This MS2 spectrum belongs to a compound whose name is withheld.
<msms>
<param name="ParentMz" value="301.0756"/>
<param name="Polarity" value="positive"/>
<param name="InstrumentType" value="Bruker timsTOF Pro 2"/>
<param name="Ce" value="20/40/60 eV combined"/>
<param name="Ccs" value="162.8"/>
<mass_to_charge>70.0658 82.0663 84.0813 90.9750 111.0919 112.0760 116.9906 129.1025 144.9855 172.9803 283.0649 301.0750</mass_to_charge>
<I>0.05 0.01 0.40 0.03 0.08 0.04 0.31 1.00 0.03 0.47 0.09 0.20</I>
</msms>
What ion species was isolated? [M+H]+. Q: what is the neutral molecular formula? C13H14ClFN2O3. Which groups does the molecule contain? amide, lactam, phenol, benzene ring, aryl fluoride, aryl chloride. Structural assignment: CN1CCCC(NC(=O)c2cc(F)cc(Cl)c2O)C1=O.
